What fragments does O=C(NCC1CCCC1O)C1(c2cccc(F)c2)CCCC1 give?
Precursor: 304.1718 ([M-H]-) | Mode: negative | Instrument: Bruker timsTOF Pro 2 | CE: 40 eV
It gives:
135.0622(7)(C9H8F-) 140.0705(4)(C7H10NO2-) 141.0733(3) 161.0783(9)(C11H10F-) 163.0926(100)(C11H12F-)
